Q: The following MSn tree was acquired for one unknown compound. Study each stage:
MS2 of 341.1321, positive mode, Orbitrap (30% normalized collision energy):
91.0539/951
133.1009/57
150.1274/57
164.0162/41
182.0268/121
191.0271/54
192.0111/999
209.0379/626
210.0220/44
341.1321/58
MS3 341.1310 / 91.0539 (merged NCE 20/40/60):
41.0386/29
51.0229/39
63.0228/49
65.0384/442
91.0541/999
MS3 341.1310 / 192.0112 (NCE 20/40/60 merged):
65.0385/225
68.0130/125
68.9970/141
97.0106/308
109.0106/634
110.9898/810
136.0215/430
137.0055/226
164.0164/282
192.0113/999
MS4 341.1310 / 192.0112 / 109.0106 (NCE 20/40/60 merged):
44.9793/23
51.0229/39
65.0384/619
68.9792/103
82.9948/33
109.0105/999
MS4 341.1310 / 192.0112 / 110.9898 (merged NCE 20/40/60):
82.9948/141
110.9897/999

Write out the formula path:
C19H21N2O2S+, minus C12H14N2O2S gives C7H7+
C19H21N2O2S+, minus C10H15N gives C9H6NO2S+
1. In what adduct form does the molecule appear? [M+H]+
2. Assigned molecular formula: C19H20N2O2S
3. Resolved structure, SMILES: CC(CCc1ccccc1)NC(=O)Cc1cc(-c2cccs2)on1
